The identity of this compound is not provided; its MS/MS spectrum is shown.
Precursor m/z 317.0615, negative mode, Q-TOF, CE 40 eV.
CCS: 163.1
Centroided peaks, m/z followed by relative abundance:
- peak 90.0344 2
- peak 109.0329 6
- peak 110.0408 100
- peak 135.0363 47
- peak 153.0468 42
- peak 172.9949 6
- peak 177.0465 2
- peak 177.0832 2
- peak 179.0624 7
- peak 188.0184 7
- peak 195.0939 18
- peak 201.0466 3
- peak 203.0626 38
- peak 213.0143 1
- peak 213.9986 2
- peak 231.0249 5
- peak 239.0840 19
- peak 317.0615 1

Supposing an [M-H]- ion, M works out to 317.0615 + 1.0073 = 318.0688 Da.
Accurate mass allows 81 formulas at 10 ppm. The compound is C12H15FN2O5S (+0.6 ppm, 6 rings plus double bonds).
Main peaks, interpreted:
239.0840 C11H12FN2O3-, loss of CH2O2S
203.0626 C11H8FN2O-, loss of CH6O4S
153.0468 C7H6FN2O-, loss of C5H8O4S
135.0363 C7H4FN2-, loss of C5H10O5S
110.0408 C6H5FN-, loss of C6H9NO5S
Which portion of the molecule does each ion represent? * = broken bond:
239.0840 *Nc1ccc(F)cc1C(=O)NCCCC(=O)O
153.0468 *NC(=O)c1cc(F)ccc1N*
110.0408 *Nc1ccc(F)cc1*
The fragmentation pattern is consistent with CS(=O)(=O)Nc1ccc(F)cc1C(=O)NCCCC(=O)O, formula C12H15FN2O5S.
